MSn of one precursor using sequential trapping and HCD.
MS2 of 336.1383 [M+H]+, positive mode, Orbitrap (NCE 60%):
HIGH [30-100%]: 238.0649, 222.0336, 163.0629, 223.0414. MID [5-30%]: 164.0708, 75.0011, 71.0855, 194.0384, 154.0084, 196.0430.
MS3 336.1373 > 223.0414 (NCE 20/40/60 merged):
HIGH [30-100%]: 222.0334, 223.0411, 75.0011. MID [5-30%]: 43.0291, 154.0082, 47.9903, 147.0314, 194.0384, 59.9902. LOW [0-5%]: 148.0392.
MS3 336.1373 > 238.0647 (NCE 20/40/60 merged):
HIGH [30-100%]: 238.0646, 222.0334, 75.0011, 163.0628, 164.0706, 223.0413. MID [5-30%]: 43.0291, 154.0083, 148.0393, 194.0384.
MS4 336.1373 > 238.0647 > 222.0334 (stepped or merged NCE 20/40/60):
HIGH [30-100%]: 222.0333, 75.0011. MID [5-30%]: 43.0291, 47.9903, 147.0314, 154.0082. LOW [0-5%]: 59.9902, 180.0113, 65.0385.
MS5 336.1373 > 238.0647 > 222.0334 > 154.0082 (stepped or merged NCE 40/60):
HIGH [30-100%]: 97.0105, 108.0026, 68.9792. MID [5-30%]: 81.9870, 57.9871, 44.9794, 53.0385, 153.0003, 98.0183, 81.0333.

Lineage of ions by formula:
C16H22N3O3S+ -(C6H10O)-> C10H12N3O2S+ -(CH4)-> C9H8N3O2S+
1. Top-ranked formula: C16H21N3O3S
2. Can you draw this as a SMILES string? CCC(CC)C(=O)Nc1nnc(-c2ccc(OC)c(OC)c2)s1
3. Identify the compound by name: N-[5-(3,4-dimethoxyphenyl)-1,3,4-thiadiazol-2-yl]-2-ethylbutanamide
